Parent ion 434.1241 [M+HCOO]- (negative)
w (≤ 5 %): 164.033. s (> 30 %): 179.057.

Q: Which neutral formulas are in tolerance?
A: C18H20ClN5O3 (+1.1 ppm), C10H21ClF5N5O3 (+1.5 ppm), C16H16FN7O4 (+2.9 ppm), C16H19ClF3N5O (+7.4 ppm); 121 CHNOPSFCl formulas within 10 ppm
Q: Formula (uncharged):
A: C18H20ClN5O3
Q: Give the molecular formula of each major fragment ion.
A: 179.057 C7H7N4O2-
Q: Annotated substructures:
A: amide, benzene ring, imidazole, pyrimidine, aryl chloride
Q: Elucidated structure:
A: Cn1c(=O)c2c(ncn2CCCC(=O)NCc2cccc(Cl)c2)n(C)c1=O
Q: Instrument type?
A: Bruker timsTOF Pro 2
Q: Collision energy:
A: 40 eV
Q: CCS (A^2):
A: 204.3
